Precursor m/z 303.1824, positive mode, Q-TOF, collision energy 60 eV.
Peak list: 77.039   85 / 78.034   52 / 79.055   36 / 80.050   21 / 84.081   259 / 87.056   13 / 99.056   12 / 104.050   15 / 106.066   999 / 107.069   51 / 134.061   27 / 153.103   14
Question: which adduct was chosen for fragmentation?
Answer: [M+H]+
Question: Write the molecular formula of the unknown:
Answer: C16H22N4O2
Question: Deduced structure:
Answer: O=C(CCc1ccncc1)N1CCCC(N2CCNC2=O)C1
